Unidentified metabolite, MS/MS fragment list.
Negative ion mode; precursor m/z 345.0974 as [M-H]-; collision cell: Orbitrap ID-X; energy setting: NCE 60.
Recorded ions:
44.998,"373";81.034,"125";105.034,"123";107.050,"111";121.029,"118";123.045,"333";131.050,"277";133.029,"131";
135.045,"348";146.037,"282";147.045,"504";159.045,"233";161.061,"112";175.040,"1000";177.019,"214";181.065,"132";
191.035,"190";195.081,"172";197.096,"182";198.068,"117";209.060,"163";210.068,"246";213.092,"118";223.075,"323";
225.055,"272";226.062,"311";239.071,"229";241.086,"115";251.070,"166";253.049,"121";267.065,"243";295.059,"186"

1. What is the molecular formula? C18H18O7
2. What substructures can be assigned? lactone, phenol, methoxy, benzene ring
3. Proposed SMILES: COCc1c(O)cc(C)cc1Oc1c(C)c2c(c(O)c1O)C(=O)OC2
